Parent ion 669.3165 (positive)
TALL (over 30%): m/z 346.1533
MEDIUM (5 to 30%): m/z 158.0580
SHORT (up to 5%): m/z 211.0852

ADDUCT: [2M+Na]+
FORMULA: C19H21N3O2
FRAGMENTS: 346.1533 C19H21N3NaO2+; 158.0580 C8H9NNaO+
SMILES: CCn1cc(C(=O)NCc2c(C)cc(C)[nH]c2=O)c2ccccc21
NAME: N-[(4,6-dimethyl-2-oxo-1,2-dihydropyridin-3-yl)methyl]-1-ethyl-1H-indole-3-carboxamide
INSTRUMENT: Bruker timsTOF Pro 2
COLLISION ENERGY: 20/40/60 eV combined
CCS: 252.6
